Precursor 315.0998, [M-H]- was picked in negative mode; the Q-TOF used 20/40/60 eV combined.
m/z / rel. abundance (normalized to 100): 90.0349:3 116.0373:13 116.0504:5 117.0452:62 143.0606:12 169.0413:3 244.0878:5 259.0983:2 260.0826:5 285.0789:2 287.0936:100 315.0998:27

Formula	C17H12N6O
Smiles	O=C(Nc1cnc2ccccc2c1)c1cccc(-n2cnnn2)c1
